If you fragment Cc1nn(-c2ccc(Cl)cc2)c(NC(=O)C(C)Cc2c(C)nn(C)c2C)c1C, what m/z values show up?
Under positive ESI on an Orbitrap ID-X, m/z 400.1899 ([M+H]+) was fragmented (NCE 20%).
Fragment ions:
major, above 30% of base peak	123.091 [C7H11N2+] 222.079 [C11H13ClN3+] 400.190 [C21H27ClN5O+]
moderate, 5-30%	153.070
